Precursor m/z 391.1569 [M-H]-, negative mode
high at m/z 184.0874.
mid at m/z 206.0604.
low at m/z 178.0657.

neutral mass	392.1637
formula	C25H20N4O
fragments	206.0604 C14H8NO-; 184.0874 C11H10N3-
smiles	Cc1ncc(NC(=O)NC2c3ccccc3-c3ccccc32)c(-c2ccccc2)n1
name	TrkA-IN-1
instrument	Orbitrap ID-X
collision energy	NCE 30%
